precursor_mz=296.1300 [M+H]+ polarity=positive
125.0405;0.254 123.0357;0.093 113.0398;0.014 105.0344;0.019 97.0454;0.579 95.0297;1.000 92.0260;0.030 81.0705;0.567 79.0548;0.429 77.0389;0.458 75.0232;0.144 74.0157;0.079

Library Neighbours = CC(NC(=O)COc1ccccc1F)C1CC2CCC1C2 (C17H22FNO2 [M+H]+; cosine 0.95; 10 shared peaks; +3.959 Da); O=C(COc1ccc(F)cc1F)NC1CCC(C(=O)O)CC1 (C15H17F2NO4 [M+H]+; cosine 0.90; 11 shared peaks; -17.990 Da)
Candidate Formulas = C9H22N5O2PS (-1.6 ppm), C15H18FNO4 (+2.5 ppm), C11H17N7OS (+4.0 ppm), C16H19F2NS (+7.1 ppm), C10H16F3N5O2 (-9.8 ppm); 27 CHNOPSFCl formulas within 10 ppm
Formula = C15H18FNO4
Fragments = 125.0405 C7H6FO+; 97.0454 C6H6F+; 95.0297 C6H4F+; 81.0705 C6H9+; 77.0389 C6H5+
Smiles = O=C(COc1ccccc1F)NC1CCC(C(=O)O)CC1
Instrument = Bruker timsTOF Pro 2
Collision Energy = 60 eV
Ccs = 172.8
